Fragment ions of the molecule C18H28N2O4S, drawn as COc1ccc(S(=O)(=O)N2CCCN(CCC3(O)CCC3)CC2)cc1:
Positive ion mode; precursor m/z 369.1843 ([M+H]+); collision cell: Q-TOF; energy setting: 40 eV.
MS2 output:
M/Z	Int.	ion
283.111	1.00	C13H19N2O3S+
171.012	0.33	C7H7O3S+
112.100	0.23	C6H12N2+
240.070	0.20	C11H14NO3S+
228.070	0.14	C10H14NO3S+
111.092	0.12	C6H11N2+
127.087	0.05
82.065	0.04	C5H8N+
271.111	0.04	C12H19N2O3S+
107.050	0.03	C7H7O+
214.054	0.03	C9H12NO3S+
123.045	0.03
